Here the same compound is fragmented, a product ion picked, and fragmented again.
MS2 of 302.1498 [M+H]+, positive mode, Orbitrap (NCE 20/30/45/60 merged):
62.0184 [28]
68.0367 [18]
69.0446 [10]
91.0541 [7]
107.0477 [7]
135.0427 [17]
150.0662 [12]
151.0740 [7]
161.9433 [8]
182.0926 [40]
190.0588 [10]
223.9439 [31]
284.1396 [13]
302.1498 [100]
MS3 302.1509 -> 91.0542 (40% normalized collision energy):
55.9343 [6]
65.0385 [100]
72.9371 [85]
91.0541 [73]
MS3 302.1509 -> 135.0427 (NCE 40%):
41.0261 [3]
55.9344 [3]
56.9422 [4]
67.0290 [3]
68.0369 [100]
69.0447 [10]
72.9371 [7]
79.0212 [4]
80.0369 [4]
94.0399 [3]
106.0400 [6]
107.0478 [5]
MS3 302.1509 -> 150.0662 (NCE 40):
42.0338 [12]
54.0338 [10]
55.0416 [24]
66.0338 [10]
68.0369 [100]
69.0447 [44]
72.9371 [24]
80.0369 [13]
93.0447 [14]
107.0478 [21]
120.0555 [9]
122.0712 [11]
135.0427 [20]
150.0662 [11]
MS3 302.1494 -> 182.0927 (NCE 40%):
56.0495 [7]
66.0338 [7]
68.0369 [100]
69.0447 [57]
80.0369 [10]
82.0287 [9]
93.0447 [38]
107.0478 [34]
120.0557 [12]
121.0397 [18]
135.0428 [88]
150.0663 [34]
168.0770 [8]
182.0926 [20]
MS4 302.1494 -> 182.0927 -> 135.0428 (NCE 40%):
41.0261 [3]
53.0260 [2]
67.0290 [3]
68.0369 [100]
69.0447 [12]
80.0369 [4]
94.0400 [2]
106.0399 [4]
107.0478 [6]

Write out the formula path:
C16H20N3O3+ -(C9H13N3O3)-> C7H7+
C16H20N3O3+ -(C10H15O2)-> C6H5N3O+
C16H20N3O3+ -(C9H12O2)-> C7H8N3O+
C16H20N3O3+ -(C8H8O)-> C8H12N3O2+ -(C2H7O)-> C6H5N3O+
1. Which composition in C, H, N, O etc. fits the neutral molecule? C16H19N3O3
2. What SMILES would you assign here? COCc1nc(OC)cc(N2CC(O)(c3ccccc3)C2)n1
